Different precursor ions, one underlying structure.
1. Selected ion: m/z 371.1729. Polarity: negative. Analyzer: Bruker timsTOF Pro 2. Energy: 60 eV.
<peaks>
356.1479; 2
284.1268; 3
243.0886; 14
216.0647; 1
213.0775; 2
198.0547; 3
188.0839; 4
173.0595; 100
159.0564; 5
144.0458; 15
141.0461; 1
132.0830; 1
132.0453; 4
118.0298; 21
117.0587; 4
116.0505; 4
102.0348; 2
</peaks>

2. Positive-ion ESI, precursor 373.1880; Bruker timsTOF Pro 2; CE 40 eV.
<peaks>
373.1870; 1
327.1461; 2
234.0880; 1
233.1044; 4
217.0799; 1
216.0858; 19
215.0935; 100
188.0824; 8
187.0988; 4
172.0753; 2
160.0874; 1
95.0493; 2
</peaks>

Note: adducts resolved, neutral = 372.1802 from 371.1729 as [M-H]-, 372.1807 from 373.1880 as [M+H]+.
{"formula": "C19H24N4O4", "fragments": "from the [M+H]+ precursor, 233.1044 C11H13N4O2+; 215.0935 C11H11N4O+; 188.0824 C10H10N3O+; 187.0988 C10H11N4+", "smiles": "CCOC(=O)C1CCC(NC(=O)c2cc(C3CC3)nc3c2c(=O)[nH]n3C)C1"}
